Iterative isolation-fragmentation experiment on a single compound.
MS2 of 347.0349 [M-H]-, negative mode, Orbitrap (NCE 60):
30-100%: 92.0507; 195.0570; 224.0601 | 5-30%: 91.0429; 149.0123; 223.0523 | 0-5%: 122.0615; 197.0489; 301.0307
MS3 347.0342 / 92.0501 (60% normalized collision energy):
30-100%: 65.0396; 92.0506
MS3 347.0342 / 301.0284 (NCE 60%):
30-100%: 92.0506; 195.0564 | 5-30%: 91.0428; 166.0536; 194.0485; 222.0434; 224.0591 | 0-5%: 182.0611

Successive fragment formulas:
C15H11N2O6S-, minus C9H5NO6S gives C6H6N-
C15H11N2O6S-, minus CH2O2 gives C14H9N2O4S-
Question: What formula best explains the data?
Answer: C15H12N2O6S
Question: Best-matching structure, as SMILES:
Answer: Cn1c(=O)oc2cc(S(=O)(=O)Nc3ccccc3C(=O)O)ccc21
